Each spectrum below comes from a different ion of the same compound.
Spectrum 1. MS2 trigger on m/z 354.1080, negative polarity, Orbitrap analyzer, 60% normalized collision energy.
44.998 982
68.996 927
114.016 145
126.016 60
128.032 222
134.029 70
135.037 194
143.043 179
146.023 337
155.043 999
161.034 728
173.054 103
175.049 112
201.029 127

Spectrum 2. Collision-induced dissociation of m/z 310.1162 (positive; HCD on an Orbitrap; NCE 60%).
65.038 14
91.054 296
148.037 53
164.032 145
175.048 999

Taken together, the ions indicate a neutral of 309.1098 from 354.1080 as [M+HCOO]-; 309.1089 from 310.1162 as [M+H]+.
Q: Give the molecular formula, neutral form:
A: C15H14F3N3O
Q: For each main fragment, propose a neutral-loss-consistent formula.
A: from the [M+HCOO]- precursor, 161.034 C6H4F3N2-; 155.043 C7H5F2N2-; 146.023 C6H3F3N-; 128.032 C6H4F2N-; 68.996 CF3-
Q: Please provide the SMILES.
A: c1nc(NCC(=O)NCc2ccccc2)ccc1C(F)(F)F
